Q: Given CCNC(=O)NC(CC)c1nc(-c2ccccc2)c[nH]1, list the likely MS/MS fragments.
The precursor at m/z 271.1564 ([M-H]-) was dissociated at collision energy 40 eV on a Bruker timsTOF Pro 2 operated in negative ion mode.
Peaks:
above 30% of base peak: m/z 200.1196; 169.0764
5-30%: m/z 143.0608; 183.0924; 201.1165
below 5%: m/z 198.1049
Collision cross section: 193.9
